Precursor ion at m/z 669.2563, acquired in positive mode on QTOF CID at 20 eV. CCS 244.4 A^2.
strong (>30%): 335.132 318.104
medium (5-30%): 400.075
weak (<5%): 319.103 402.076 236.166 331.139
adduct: [2M+H]+
formula: C16H16F2N4O2
